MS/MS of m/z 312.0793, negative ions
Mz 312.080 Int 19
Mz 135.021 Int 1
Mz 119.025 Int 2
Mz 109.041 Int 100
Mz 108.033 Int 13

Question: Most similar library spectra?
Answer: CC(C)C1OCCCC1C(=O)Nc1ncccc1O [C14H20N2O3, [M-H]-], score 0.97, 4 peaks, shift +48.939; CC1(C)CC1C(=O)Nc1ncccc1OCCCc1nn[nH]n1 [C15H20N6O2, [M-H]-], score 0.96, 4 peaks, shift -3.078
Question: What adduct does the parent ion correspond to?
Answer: [M-H]-
Question: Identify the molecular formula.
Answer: C16H12FN3O3
Question: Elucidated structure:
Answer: O=C(Cc1coc(-c2ccc(F)cc2)n1)Nc1cnccc1O
Question: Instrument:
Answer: Bruker timsTOF Pro 2
Question: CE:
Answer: 20/40/60 eV combined
Question: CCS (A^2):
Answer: 175.9
